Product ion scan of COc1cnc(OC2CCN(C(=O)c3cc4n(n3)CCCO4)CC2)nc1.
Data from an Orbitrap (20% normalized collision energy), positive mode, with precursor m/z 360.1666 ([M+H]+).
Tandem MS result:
Intense (over 30%)	234.1239 [C12H16N3O2+]
Moderate (5 to 30%)	360.1666 [C17H22N5O4+] / 180.0769 [C8H10N3O2+] / 169.0608 / 151.0505 [C7H7N2O2+]
Faint (up to 5%)	127.0501 [C5H7N2O2+]
